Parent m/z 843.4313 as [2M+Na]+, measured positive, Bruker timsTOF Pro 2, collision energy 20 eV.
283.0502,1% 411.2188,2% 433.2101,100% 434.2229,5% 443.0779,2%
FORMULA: C24H30N2O4
FRAGMENTS: 433.2101 C24H30N2NaO4+
GROUPS: amide; methoxy; benzene ring; piperazine
NAME: 3-(4-methoxyphenyl)-1-{4-[3-(4-methoxyphenyl)propanoyl]piperazin-1-yl}propan-1-one
SMILES: COc1ccc(CCC(=O)N2CCN(C(=O)CCc3ccc(OC)cc3)CC2)cc1
